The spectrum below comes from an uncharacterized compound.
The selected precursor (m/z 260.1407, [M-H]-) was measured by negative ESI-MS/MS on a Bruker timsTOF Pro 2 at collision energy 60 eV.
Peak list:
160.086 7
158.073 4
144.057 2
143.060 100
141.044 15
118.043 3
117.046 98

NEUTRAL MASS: 261.1477
FORMULA: C14H19N3O2
RDBE: 7
SMILES: CC(NC(=O)CC(C)(C)O)c1nc2ccccc2[nH]1
